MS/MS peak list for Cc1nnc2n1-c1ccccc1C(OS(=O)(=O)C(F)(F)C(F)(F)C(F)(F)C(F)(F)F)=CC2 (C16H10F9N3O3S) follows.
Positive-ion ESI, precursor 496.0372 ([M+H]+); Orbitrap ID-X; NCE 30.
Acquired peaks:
# s, >30%
184.087 [C11H10N3+]; 213.090 [C12H11N3O+]
# m, 5-30%
185.095 [C11H11N3+]; 496.037 [C16H11F9N3O3S+]
